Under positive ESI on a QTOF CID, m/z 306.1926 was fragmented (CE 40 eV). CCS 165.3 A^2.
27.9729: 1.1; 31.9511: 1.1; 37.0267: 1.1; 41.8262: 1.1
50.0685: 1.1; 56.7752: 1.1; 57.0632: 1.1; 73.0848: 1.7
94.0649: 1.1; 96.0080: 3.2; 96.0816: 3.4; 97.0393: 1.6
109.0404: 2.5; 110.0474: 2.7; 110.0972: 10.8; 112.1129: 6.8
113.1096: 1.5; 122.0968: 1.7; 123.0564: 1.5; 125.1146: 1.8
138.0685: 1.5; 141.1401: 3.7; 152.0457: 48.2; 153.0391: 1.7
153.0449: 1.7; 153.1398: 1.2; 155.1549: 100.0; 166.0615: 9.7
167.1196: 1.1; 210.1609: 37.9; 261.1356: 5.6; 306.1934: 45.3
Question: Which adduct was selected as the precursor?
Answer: [M+H]+
Question: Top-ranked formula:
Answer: C15H23N5O2
Question: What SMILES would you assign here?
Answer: COc1ccnc(CNC(=O)N2CCC3(CCN(C)C3)C2)n1
